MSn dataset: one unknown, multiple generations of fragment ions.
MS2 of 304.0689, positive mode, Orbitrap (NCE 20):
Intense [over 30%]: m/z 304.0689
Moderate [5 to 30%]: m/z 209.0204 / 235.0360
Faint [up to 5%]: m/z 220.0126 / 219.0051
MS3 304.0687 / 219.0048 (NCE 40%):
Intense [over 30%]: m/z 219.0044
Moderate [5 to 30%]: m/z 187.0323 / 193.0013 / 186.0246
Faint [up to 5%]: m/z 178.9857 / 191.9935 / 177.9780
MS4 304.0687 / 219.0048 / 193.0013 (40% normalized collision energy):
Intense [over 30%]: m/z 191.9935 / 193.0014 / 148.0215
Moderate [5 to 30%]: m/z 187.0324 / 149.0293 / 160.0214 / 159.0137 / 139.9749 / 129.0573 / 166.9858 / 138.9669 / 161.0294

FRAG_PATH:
C13H14N5S2+, minus C3H7N3 gives C10H7N2S2+, minus CN gives C9H7NS2+
{"adduct": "[M+H]+", "formula": "C13H13N5S2", "smiles": "CSc1cccc2sc(N3CC(n4nccn4)C3)nc12"}
